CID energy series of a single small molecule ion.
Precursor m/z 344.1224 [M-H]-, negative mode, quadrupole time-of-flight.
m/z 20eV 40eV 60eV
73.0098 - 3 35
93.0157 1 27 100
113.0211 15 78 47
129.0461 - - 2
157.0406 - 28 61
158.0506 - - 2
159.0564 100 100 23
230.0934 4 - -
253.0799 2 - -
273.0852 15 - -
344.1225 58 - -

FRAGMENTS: 273.0852 C15H11F2N2O-, 159.0564 C9H7N2O-, 157.0406 C9H5N2O-, 113.0211 C6H3F2-
FORMULA: C18H17F2N3O2
NAME: 6-(2,3-difluorobenzamido)-N-ethyl-2,3-dihydro-1H-indole-1-carboxamide
SMILES: CCNC(=O)N1CCc2ccc(NC(=O)c3cccc(F)c3F)cc21
